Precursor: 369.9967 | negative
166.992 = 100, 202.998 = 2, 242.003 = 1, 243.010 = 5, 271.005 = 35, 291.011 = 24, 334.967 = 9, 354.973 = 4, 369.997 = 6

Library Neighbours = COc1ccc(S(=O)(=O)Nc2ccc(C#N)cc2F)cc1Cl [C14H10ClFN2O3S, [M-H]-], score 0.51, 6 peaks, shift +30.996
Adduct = [M-H]-
Neutral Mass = 371.0051
Formula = C13H7F6NO3S
Class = Benzene and substituted derivatives / Sulfanilides
Smiles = Fc1c(F)c(F)c(F)c(S(=O)(=O)Nc2ccc(OC)c(F)c2)c1F
Name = Batabulin
Instrument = Orbitrap ID-X, MSn scans merged into one pseudo-MS2
Collision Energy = stepped or merged NCE 20/30/40/60
